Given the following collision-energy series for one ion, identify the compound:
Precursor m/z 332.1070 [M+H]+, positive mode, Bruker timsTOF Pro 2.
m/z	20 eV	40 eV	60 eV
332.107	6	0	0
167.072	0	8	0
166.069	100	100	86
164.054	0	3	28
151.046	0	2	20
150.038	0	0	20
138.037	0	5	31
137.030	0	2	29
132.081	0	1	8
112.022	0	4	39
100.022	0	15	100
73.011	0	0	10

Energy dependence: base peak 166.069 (C9H12NS+) at low CE -> 100.022 (C4H6NS+) at high CE.
1. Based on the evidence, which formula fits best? C16H17N3O3S
2. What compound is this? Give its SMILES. Cc1csc(C2(NC(=O)c3cccc(C(=O)O)n3)CCCC2)n1
3. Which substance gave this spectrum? 6-{[1-(4-methyl-1,3-thiazol-2-yl)cyclopentyl]carbamoyl}pyridine-2-carboxylic acid
